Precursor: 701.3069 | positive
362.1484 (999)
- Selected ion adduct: [2M+Na]+
- Give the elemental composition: C19H21N3O3
- Assigned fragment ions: 362.1484 C19H21N3NaO3+
- Instrument: Bruker timsTOF Pro 2
- Which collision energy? 60 eV
- Collision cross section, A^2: 253.9
